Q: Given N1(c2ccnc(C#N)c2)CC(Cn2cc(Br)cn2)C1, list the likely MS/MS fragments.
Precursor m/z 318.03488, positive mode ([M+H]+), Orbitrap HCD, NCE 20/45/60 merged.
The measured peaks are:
318.03454:100 198.98635:18 184.97088:6 172.08673:18 171.07915:2 158.95509:13 157.06331:9 155.06013:3 145.07586:4 132.05546:55 123.05522:2 120.06806:3 119.06021:7 105.04458:7 93.05716:2
